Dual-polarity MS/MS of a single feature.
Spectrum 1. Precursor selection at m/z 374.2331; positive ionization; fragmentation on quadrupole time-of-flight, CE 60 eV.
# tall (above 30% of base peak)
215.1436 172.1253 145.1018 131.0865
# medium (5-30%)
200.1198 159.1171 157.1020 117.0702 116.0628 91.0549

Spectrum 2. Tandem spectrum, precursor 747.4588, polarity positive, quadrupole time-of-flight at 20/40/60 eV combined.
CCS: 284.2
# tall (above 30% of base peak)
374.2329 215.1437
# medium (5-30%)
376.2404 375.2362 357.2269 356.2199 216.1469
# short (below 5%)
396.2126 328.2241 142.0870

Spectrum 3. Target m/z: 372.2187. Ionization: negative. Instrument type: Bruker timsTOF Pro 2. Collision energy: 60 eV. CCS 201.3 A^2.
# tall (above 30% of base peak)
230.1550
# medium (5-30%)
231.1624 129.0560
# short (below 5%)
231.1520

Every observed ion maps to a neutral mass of 373.2258 from 374.2331 as [M+H]+, 373.2258 from 747.4588 as [2M+H]+, 373.2260 from 372.2187 as [M-H]-.
1. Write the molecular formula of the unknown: C22H31NO4
2. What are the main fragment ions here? from the [M-H]- precursor, 230.1550 C15H20NO-, 129.0560 C6H9O3-
3. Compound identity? 4-{[(5,5,8,8-tetramethyl-5,6,7,8-tetrahydronaphthalen-2-yl)formamido]methyl}oxane-4-carboxylic acid
4. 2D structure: CC1(C)CCC(C)(C)c2cc(C(=O)NCC3(C(=O)O)CCOCC3)ccc21
